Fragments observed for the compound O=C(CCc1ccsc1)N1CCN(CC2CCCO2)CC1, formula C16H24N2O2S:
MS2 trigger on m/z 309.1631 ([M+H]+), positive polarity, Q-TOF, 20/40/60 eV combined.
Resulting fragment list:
[77.038,3]|[87.091,7]|[97.011,49]|[105.035,4]|[111.026,10]
[171.150,32]|[171.160,5]|[309.163,100]
CCS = 171.3
